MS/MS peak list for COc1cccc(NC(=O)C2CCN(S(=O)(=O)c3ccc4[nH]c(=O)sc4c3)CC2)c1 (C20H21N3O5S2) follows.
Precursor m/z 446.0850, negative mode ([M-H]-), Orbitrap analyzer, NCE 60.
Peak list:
#m/z,rel_int,assignment
41.998,28,CNO-
108.045,24,C6H6NO-
109.983,29,
120.009,36,
124.993,87,
139.981,31,
148.993,1000,C7H3NOS-
150.001,81,C7H4NOS-
151.980,140,
164.988,318,
212.955,83,C7H3NO3S2-
213.963,35,C7H4NO3S2-
228.974,56,C7H5N2O3S2-
242.990,44,C8H7N2O3S2-
